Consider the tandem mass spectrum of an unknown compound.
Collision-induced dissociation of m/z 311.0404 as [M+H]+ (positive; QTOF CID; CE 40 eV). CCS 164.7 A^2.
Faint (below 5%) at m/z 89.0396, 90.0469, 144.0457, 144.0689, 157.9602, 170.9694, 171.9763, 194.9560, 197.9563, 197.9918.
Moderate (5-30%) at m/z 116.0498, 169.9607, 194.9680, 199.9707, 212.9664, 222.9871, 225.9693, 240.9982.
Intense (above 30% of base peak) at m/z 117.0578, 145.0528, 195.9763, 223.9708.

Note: [M+H]+ assumed; M = 311.0404 - 1.0073 = 310.0331 Da.
Elemental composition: C13H15BrN2O2, +4.6 ppm, RDBE 7.
With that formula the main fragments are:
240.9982 C9H10BrN2O+, loss of C4H6O
223.9708 C9H7BrNO+, loss of C4H9NO
195.9763 C8H7BrN+, loss of C5H9NO2
145.0528 C9H7NO+, loss of C4H9BrNO
117.0578 C8H7N+, loss of C5H9BrNO2
Fragmentation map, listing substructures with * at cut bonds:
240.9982 *NC(=O)c1cc(Br)cnc1C1CC1
223.9708 *C(=O)c1cc(Br)cnc1C1CC1
195.9763 *c1cc(Br)cnc1C1CC1
145.0528 *C(=O)c1cc(*)cnc1C1CC1
With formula C13H15BrN2O2, the structure that explains the spectrum is C=CC(CO)NC(=O)c1cc(Br)cnc1C1CC1.
